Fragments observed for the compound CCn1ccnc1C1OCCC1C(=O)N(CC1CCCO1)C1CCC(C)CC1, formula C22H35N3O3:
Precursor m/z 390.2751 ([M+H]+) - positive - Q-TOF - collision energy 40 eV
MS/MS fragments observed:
97.0287|24 "C5H5O2+"
97.1014|75 "C7H13+"
100.0761|21 "C5H10NO+"
123.0554|30 "C6H7N2O+"
125.0715|81 "C6H9N2O+"
128.0713|49 "C6H10NO2+"
137.1079|20 "C8H13N2+"
149.1082|35 "C9H13N2+"
163.0870|37 "C9H11N2O+"
167.1185|313 "C9H15N2O+"
175.0875|52 "C10H11N2O+"
193.0981|1000 "C10H13N2O2+"
195.1141|43 "C10H15N2O2+"
198.1862|40 "C12H24NO+"
224.1650|25 "C13H22NO2+"
294.1907|106
390.2761|26 "C22H36N3O3+"
